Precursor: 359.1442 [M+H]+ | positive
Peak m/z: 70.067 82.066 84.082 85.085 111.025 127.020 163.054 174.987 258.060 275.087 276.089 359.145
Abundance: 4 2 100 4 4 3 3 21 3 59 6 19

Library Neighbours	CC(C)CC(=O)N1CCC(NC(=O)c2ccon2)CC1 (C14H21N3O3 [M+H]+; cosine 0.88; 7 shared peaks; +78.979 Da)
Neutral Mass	358.1363
Formula	C16H23FN2O4S
Fragments	275.087 C11H16FN2O3S+, 174.987 C6H4FO3S+, 84.082 C5H10N+
Smiles	O=S(=O)(NCC1CCCN1)c1ccc(OC2CCOCC2)c(F)c1
Instrument	Bruker timsTOF Pro 2
Collision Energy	40 eV
Ccs	193.6
